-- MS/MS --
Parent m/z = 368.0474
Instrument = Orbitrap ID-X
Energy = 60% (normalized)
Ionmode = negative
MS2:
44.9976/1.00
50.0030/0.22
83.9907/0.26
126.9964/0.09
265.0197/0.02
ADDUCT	[M+HCOO]-
CANDIDATE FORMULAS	C14H14ClN3O2S (-1.0 ppm), C14H11ClF5N (-2.5 ppm), C8H14F4N3O2PS (+3.6 ppm), C16H15Cl2NO2 (+3.8 ppm); 42 CHNOPSFCl formulas within 5 ppm
FORMULA	C14H14ClN3O2S
FRAGMENTS	83.9907 C3H2NS-; 50.0030 C3N-
SMILES	CNC(=O)c1nc(C(=O)NCCc2ccc(Cl)cc2)cs1
NAME	N4-[2-(4-CHLOROPHENYL)ETHYL]-N2-METHYL-1,3-THIAZOLE-2,4-DICARBOXAMIDE
